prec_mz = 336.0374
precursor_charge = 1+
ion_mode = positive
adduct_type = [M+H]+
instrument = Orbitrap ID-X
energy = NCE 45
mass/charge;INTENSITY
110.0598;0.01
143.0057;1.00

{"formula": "C15H11ClFN3OS", "smiles": "Cc1cccn2c(=O)nc(SCc3c(F)cccc3Cl)nc12"}
